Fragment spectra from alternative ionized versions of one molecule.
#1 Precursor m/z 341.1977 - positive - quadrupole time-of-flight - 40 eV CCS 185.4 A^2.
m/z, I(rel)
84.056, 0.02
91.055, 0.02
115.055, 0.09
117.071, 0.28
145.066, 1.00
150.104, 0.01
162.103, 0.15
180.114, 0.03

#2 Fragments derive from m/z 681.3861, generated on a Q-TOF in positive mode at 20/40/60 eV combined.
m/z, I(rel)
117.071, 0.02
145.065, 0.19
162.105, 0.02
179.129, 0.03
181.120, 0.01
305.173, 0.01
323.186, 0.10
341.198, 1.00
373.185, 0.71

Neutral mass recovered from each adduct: 340.1904 from 341.1977 as [M+H]+, 340.1894 from 681.3861 as [2M+H]+.
Anyone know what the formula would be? C19H24N4O2
Fragmentation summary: from the [M+H]+ precursor, 162.103 C9H12N3+; 145.066 C10H9O+; 117.071 C9H9+; 115.055 C9H7+
SMILES: Cn1cnnc1C1CC(O)C(CNC(=O)c2cccc3c2CCC3)C1
